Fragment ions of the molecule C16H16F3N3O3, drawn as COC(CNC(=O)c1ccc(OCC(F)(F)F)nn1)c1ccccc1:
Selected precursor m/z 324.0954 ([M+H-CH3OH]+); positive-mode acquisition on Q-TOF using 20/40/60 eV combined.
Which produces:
77.040 5%; 91.056 31%; 94.017 8%; 95.025 9%; 103.055 14%; 118.066 4%; 166.066 3%; 167.074 5%; 177.028 46%; 179.043 3%; 195.038 3%; 205.022 24%; 223.034 2%; 233.041 8%; 306.086 29%; 324.096 100%
Collision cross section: 183.2
